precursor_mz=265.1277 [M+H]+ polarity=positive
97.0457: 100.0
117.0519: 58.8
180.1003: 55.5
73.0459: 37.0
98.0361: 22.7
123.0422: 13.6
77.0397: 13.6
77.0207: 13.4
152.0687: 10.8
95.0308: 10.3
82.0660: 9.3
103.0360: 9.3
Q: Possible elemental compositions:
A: C10H15F3N4O (+2.4 ppm), C12H21FO3S (+3.3 ppm), C12H16N4O3 (-6.9 ppm); 13 CHNOPSFCl formulas within 10 ppm
Q: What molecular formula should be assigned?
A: C10H15F3N4O
Q: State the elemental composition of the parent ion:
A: C10H16F3N4O+
Q: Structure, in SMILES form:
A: O=c1nc(CN2CCCC(CC(F)(F)F)C2)[nH][nH]1
Q: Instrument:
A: Bruker timsTOF Pro 2
Q: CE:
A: 60 eV
Q: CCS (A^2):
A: 155.4
